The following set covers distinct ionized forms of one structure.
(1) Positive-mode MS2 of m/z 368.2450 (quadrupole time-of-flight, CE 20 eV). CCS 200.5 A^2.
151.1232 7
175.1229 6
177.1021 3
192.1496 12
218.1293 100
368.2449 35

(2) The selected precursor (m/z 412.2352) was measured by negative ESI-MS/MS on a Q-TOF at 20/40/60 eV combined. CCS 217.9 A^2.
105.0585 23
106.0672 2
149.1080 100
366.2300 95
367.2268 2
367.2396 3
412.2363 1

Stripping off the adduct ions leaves 367.2377 from 368.2450 as [M+H]+; 367.2370 from 412.2352 as [M+HCOO]-.
Q: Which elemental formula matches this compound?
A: C21H29N5O
Q: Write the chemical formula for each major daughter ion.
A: from the [M+H]+ precursor, 218.1293 C12H16N3O+, 192.1496 C11H18N3+, 177.1021 C10H13N2O+, 175.1229 C11H15N2+, 151.1232 C9H15N2+
Q: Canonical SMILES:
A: CN(C)Cc1cccc(NC(=O)NC2CCN(Cc3ccccn3)CC2)c1
